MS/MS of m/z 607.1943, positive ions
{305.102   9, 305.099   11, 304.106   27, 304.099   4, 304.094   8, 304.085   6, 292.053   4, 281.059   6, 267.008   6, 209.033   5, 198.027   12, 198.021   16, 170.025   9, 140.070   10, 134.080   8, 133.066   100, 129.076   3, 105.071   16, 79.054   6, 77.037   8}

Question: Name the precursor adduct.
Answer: [2M+H]+
Question: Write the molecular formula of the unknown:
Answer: C16H17NO3S
Question: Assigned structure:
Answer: O=S(C)(=O)c1cccc(NC(=O)c2ccc(CC)cc2)c1
Question: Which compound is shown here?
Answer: 4-ethyl-N-(3-methanesulfonylphenyl)benzamide
Question: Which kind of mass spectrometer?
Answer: Bruker timsTOF Pro 2
Question: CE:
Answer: 60 eV
Question: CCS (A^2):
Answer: 237.1
